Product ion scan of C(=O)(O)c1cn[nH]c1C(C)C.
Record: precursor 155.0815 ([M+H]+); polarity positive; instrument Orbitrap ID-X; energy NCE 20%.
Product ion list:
m/z, Intensity %, assignment
155.081, 100, C7H11N2O2+
113.034, 23, C4H5N2O2+
69.044, 17, C3H5N2+
111.091, 3, C6H11N2+
95.024, 3, C4H3N2O+
43.054, 2, C3H7+
